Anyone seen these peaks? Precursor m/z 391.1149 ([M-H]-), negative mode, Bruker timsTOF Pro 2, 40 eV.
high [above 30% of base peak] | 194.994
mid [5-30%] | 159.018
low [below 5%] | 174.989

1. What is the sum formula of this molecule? C16H20ClF3N4O2
2. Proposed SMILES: CNC(=O)C1CCCCN1C(=O)CCNc1ncc(C(F)(F)F)cc1Cl
